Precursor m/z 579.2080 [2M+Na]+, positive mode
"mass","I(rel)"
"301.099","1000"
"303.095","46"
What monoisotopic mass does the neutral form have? 278.1089
Proposed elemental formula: C14H18N2O2S
Instrument: Bruker timsTOF Pro 2
Which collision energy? 20 eV
Collision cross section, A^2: 242.9
